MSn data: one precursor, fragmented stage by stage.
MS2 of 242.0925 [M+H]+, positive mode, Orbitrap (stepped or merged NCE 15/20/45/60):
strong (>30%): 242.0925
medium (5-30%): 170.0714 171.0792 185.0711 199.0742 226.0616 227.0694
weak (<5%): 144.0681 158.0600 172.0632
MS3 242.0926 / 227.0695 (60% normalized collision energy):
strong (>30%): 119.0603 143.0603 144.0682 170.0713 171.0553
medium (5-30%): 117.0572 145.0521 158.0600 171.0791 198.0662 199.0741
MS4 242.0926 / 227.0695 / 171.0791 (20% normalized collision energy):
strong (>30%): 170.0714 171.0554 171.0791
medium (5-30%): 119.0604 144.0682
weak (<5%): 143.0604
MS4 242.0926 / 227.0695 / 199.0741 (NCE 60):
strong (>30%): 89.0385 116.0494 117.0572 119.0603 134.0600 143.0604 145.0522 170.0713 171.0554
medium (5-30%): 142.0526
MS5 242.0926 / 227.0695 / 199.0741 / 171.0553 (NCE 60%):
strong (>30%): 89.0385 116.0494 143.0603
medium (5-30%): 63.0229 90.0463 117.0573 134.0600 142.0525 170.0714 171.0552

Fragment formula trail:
C13H12N3O2+, minus CH3 gives C12H9N3O2+, minus C2O2 gives C10H9N3+
C13H12N3O2+, minus CH3 gives C12H9N3O2+, minus CO gives C11H9N3O+, minus CH2N gives C10H7N2O+
- Empirical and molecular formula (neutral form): C13H11N3O2
- In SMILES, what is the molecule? COc1ccc2c(c1)C(=Cc1cnc[nH]1)C(=O)N2
